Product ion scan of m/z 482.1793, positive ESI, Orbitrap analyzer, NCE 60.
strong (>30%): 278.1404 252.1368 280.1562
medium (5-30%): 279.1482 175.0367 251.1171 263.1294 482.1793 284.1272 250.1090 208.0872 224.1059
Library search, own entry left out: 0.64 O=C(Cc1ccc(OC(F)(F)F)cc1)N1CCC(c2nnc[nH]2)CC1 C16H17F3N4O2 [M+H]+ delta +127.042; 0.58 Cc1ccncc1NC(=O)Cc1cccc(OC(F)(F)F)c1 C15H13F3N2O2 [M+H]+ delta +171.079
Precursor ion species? [M+H]+
Give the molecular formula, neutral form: C25H22F3N5O2
Determine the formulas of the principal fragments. 280.1562 C16H18N5+, 278.1404 C16H16N5+, 263.1294 C16H15N4+, 250.1090 C14H12N5+, 224.1059 C15H14NO+, 175.0367 C8H6F3O+
Neutral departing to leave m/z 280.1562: C9H5F3O2
Detected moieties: amide, benzene ring, pyrimidine, trifluoromethyl
Output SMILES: CCn1cc(-c2ccc3c(c2)CCN3C(=O)Cc2cccc(OC(F)(F)F)c2)c2c(N)ncnc21
Compound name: RIPK1-IN-7
